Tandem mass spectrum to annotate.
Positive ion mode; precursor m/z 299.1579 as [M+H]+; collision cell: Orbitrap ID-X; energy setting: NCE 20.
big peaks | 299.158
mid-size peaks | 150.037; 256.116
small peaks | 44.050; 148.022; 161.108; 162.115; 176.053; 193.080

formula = C18H22N2S
smiles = Cc1ccc(Sc2ccccc2N2CCNCC2)c(C)c1
name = Vortioxetine
